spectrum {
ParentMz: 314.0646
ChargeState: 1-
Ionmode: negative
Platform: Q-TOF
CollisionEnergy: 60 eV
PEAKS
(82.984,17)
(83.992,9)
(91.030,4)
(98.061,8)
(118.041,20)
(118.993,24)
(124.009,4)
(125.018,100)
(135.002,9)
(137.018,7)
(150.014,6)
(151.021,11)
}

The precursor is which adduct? [M-H]-. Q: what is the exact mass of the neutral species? 315.0711. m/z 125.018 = C5H5N2S-. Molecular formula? C12H17N3O3S2. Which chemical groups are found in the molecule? amide, aniline nitrogen, sulfonamide, thiazole. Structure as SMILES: C1Cc2nc(NS(C)(=O)=O)sc2CN1C(=O)CC1CC1.
